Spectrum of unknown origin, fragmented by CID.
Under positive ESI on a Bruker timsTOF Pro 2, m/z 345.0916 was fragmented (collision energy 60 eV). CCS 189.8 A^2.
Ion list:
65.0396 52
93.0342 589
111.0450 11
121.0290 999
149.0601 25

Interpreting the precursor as [M+H]+ gives M = 345.0916 - 1.0073, i.e. 344.0843 Da.
Of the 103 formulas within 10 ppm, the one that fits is C17H16N2O4S (+3.6 ppm, RDBE 11).
Formulas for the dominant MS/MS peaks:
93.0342 C6H5O+, loss of C11H12N2O3S
65.0396 C5H5+, loss of C12H12N2O4S
Substructures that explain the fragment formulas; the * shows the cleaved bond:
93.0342 *Oc1ccc(*)cc1
On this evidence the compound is 5-(4-ethoxyphenyl)-3-(4-methanesulfonylphenyl)-1,2,4-oxadiazole (C17H16N2O4S), SMILES n1c(-c2ccc(S(C)(=O)=O)cc2)noc1-c1ccc(OCC)cc1.
